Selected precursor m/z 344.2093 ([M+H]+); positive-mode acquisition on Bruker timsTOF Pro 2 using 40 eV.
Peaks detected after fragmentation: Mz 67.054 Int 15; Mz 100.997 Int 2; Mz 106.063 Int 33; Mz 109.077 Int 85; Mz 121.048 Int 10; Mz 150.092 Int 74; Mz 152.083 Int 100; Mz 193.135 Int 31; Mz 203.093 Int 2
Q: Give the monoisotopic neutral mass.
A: 343.2008
Q: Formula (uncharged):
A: C18H25N5O2
Q: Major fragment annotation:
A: 152.083 C7H10N3O+, 150.092 C9H12NO+, 109.077 C6H9N2+
Q: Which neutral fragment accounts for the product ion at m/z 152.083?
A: C11H16N2O
Q: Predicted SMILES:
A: c1ccc(OC)c(N2CCN(C(=O)NCc3cc(C)nn3C)CC2)c1
